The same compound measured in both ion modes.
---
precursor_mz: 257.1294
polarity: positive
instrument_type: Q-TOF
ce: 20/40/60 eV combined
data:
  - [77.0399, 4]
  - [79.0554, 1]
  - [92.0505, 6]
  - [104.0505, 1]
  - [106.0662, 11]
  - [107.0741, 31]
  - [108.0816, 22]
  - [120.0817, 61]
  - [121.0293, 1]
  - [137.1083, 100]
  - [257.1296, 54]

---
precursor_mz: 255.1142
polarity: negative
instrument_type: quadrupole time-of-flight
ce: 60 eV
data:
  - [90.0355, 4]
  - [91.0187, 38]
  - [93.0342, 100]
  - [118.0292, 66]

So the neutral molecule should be 256.1221 from 257.1294 as [M+H]+, 256.1215 from 255.1142 as [M-H]-.
FORMULA	C15H16N2O2
FRAGMENTS	from the [M-H]- precursor, 118.0292 C7H4NO-, 93.0342 C6H5O-, 91.0187 C6H3O-, 90.0355 C6H4N-
SMILES	Cc1ccc(CCNC(=O)c2ccccc2O)cn1
